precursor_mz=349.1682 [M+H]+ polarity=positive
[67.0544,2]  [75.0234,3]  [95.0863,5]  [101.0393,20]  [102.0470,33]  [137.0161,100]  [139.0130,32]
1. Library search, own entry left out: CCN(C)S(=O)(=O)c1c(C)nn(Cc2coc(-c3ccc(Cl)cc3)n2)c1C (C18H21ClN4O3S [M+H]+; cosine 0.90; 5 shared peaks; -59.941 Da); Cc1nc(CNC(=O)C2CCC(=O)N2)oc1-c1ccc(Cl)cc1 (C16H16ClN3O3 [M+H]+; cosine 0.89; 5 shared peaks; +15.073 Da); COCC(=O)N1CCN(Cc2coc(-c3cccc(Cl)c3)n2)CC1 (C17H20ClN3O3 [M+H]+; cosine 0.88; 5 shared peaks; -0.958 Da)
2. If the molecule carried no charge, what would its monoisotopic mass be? 348.1605
3. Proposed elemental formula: C19H25ClN2O2
4. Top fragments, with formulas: 95.0863 C7H11+
5. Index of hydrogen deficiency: 8
6. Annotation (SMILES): Cc1nc(CN(C)C2(CO)CCC(C)C2)oc1-c1ccc(Cl)cc1
7. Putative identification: [1-({[5-(4-chlorophenyl)-4-methyl-1,3-oxazol-2-yl]methyl}(methyl)amino)-3-methylcyclopentyl]methanol
8. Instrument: Bruker timsTOF Pro 2
9. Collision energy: 60 eV
10. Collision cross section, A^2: 191.9
